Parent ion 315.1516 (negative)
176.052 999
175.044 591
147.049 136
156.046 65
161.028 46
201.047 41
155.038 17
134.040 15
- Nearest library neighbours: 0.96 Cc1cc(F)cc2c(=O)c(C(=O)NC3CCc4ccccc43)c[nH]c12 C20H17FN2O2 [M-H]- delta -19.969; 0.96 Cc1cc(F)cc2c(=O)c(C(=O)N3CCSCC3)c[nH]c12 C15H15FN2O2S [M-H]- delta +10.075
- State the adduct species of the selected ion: [M-H]-
- Monoisotopic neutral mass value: 316.1587
- Formulas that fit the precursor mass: C18H21FN2O2 (+0.5 ppm), C11H21FN8S (-1.6 ppm), C15H25ClF4 (+2.5 ppm), C13H27F2O4P (-8.3 ppm); 34 CHNOPSFCl formulas within 10 ppm
- what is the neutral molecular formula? C18H21FN2O2
- Main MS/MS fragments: 201.047 C11H6FN2O-, 176.052 C10H7FNO-, 175.044 C10H6FNO-, 161.028 C9H4FNO-, 156.046 C10H6NO-, 147.049 C9H6FN-
- Molecular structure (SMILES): Cc1cc(F)cc2c(=O)c(C(=O)NC3CCCC3(C)C)c[nH]c12
- Which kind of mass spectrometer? Bruker timsTOF Pro 2
- Collision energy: 60 eV
- CCS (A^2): 178.4
